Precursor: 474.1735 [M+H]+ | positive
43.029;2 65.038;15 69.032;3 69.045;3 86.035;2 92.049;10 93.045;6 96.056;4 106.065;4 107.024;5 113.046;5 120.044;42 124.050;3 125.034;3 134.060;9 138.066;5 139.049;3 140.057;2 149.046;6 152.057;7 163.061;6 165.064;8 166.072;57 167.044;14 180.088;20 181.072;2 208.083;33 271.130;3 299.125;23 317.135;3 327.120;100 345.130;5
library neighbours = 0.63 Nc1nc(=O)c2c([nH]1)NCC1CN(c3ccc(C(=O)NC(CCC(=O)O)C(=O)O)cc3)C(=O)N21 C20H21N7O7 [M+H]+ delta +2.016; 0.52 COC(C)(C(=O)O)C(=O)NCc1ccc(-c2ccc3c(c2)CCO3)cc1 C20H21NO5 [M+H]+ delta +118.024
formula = C20H23N7O7
precursor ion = C20H24N7O7+
fragments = 327.120 C15H15N6O3+, 299.125 C14H15N6O2+, 208.083 C8H10N5O2+, 166.072 C6H8N5O+, 120.044 C7H6NO+
np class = Alkaloids / Pseudoalkaloids
smiles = Nc1nc(=O)c2c([nH]1)NCC(CNc1ccc(C(=O)NC(CCC(=O)O)C(=O)O)cc1)N2C=O
name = Calcium levofolinate
main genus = Homo
instrument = Orbitrap ID-X, MSn scans merged into one pseudo-MS2
collision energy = stepped or merged NCE 20/30/40/60
